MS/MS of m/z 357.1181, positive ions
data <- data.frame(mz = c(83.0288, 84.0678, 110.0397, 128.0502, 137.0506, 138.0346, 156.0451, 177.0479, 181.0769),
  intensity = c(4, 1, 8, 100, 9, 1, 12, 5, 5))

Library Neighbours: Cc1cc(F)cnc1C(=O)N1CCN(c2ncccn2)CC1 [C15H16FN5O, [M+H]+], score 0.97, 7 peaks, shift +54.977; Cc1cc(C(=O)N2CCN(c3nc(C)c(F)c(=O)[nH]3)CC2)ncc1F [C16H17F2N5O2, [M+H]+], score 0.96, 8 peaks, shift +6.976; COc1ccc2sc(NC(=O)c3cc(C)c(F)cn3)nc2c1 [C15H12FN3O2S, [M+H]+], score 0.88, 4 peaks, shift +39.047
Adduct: [M+H]+
Candidate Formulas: C18H17FN4OS (+0.3 ppm), C22H22Cl2 (+2.7 ppm), C13H17F5N4S (+4.0 ppm), C10H21F4N2O5P (-4.5 ppm); 53 CHNOPSFCl formulas within 5 ppm
Formula: C18H17FN4OS
Precursor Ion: C18H18FN4OS+
Fragments: 156.0451 C10H6NO+, 137.0506 C7H6FN2+, 110.0397 C6H5FN+
Smiles: Cc1cc(F)cnc1C(=O)N1CCN(c2nsc3ccccc23)CC1
Instrument: Orbitrap ID-X
Collision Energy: 60% (normalized)
